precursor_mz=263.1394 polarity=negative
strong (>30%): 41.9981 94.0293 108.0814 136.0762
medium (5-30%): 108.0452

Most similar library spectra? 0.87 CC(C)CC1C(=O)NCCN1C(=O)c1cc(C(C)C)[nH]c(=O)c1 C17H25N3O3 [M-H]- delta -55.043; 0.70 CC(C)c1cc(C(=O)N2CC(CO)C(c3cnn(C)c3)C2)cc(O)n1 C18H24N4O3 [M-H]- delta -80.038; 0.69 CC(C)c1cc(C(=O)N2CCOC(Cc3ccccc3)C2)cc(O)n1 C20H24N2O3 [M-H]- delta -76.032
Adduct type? [M-H]-
Neutral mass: 264.1474
Elemental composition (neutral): C14H20N2O3
Any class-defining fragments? 41.9981 = cyanate
Propose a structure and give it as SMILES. CC(C)c1cc(C(=O)NC2(C)CCOC2)cc(=O)[nH]1
Instrument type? Orbitrap ID-X
Energy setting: NCE 60
